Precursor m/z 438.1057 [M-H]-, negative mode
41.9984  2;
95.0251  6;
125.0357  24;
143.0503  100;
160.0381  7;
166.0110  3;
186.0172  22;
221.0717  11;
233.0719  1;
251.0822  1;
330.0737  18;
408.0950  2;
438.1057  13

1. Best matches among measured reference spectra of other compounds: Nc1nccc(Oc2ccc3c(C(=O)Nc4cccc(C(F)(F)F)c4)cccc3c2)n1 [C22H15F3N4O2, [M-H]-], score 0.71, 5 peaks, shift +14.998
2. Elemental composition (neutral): C23H16F3N3O3
3. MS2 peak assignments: 186.0172 C8H3F3NO-; 143.0503 C10H7O-; 125.0357 C5H5N2O2-
4. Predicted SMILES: O=C(Nc1cccc(C(F)(F)F)c1)c1cccc2cc(Oc3cc(CO)ncn3)ccc12
5. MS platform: Orbitrap ID-X
6. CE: NCE 45%
